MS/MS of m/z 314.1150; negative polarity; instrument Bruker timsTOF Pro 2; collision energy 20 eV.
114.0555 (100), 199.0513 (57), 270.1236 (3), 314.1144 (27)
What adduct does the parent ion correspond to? [M-H]-
Neutral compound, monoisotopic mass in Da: 315.1219
Q: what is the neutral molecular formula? C16H17N3O4
The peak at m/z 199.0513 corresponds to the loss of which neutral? C5H9NO2
How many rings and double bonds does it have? 10
In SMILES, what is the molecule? C1CCC(C(=O)O)N1C(=O)Cc1nn(C)c(=O)c2ccccc12
